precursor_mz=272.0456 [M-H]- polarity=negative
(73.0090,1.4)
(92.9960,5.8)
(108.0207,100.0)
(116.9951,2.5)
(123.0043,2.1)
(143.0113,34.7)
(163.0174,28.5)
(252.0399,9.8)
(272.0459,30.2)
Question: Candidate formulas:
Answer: C11H7F4N3O (+1.3 ppm), C8H8F5N3O2 (-2.9 ppm), C6H10F3N5O2S (+7.9 ppm), C11H13ClFN3S (+9.5 ppm); 34 CHNOPSFCl formulas within 10 ppm
Question: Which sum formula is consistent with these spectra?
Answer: C11H7F4N3O
Question: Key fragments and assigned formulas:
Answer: 252.0399 C11H5F3N3O-, 163.0174 C7H3F4-, 143.0113 C7H2F3-, 108.0207 C4H2N3O-
Question: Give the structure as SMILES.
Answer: O=C(Nc1cc[nH]n1)c1cccc(C(F)(F)F)c1F
Question: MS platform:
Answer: Bruker timsTOF Pro 2
Question: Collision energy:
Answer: 20/40/60 eV combined
Question: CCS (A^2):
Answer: 150.5
